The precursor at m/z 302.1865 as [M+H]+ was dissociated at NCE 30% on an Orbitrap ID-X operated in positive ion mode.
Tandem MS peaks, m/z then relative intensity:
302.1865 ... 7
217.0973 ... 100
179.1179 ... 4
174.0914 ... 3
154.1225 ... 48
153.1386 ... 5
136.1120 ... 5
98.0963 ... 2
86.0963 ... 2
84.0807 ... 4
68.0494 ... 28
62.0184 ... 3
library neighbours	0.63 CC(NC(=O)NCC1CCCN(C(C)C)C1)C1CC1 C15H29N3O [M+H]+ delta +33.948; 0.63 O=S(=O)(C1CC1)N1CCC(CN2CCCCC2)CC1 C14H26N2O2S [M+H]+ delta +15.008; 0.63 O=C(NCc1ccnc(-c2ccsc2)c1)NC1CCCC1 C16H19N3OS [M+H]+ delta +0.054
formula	C17H23N3O2
diagnostic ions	84.0807 = tetrahydropyridinium (piperidine type)
smiles	COc1ccc(NC(=O)NCC#CCN2CCCCC2)cc1
